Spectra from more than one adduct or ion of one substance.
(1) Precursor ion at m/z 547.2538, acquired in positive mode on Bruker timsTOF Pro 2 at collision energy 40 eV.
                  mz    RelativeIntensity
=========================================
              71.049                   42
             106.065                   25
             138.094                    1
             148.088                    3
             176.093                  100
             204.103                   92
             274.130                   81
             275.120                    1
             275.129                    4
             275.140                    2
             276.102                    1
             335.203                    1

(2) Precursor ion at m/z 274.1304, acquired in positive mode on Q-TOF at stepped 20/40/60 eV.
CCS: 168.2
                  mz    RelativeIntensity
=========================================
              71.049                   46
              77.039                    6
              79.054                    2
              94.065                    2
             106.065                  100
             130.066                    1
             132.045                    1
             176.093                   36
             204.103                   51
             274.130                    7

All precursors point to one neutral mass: 273.1233 from 547.2538 as [2M+H]+, 273.1231 from 274.1304 as [M+H]+.
Q: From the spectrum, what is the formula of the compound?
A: C13H15N5O2
Q: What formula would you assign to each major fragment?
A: from the [2M+H]+ precursor, 274.130 C13H16N5O2+; 204.103 C12H14NO2+; 176.093 C8H10N5+; 106.065 C7H8N+; 71.049 C4H7O+
Q: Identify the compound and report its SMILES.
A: O=C(Nc1ccc(Cc2nnn[nH]2)cc1)C1CCCO1
Q: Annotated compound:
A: N-{4-[(1H-1,2,3,4-tetrazol-5-yl)methyl]phenyl}oxolane-2-carboxamide
